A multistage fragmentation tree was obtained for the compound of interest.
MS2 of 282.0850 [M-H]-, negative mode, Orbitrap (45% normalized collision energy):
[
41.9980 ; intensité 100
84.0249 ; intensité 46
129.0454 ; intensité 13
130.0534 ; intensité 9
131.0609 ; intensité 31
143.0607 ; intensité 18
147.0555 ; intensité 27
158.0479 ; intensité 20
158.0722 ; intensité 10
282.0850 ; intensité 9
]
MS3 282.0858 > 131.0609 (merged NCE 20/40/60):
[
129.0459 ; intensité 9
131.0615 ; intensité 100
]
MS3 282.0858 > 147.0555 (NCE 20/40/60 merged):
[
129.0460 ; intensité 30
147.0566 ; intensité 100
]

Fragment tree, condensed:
C13H11F3N3O- -(C5H4F3NO)-> C8H7N2-
Molecular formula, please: C13H12F3N3O. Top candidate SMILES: C1(C(F)(F)F)CN(C(=O)Cc2c[nH]c3ncccc23)C1.
